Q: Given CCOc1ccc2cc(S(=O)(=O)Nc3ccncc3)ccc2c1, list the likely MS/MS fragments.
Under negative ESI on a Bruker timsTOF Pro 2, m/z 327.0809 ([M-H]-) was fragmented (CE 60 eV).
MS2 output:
93.046	21
142.044	36
158.038	24
204.070	35
205.075	22
207.070	29
232.065	96
233.073	100
CCS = 182.4
